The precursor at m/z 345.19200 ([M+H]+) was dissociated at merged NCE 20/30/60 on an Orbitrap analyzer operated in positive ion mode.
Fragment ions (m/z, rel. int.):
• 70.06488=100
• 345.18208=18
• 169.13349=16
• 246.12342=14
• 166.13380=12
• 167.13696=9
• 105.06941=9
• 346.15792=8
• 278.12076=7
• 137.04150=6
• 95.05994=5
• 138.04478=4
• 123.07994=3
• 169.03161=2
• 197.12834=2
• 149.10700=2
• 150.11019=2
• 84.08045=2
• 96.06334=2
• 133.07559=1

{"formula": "C18H24N4O3", "groups": "methoxy; urea; benzene ring; pyrrolidine", "smiles": "COc1ccccc1-c1noc(C2CCCN2C(=O)NCC(C)C)n1", "name": "2-[3-(2-methoxyphenyl)-1,2,4-oxadiazol-5-yl]-N-(2-methylpropyl)pyrrolidine-1-carboxamide"}
